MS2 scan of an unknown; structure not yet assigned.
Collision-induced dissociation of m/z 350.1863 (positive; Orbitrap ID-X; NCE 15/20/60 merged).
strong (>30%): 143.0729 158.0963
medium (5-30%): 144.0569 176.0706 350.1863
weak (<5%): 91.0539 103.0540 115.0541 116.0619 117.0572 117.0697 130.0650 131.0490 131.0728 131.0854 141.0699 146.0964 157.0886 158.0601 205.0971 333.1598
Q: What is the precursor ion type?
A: [M+H]+
Q: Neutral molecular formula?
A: C21H23N3O2
Q: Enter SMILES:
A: Cc1[nH]c2ccccc2c1CCNCc1ccc(C=CC(=O)NO)cc1
Q: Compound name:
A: Panobinostat
